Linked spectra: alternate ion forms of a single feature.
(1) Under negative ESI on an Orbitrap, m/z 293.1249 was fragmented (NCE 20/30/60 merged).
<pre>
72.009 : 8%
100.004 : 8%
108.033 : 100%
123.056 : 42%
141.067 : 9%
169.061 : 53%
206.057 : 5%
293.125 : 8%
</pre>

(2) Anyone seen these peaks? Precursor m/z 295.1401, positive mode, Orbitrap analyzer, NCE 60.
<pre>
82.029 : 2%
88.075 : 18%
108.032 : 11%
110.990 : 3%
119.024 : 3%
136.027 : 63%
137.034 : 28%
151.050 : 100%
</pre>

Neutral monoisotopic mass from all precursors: 294.1322 from 293.1249 as [M-H]-; 294.1328 from 295.1401 as [M+H]+.
{"formula": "C13H18N4O4", "fragments": "from the [M-H]- precursor, 206.057 C9H8N3O3-; 169.061 C7H9N2O3-; 141.067 C6H9N2O2-; 123.056 C6H7N2O-; 108.033 C5H4N2O-", "smiles": "COc1ccc(NC(=O)NCC(=O)N2CCOCC2)cn1"}
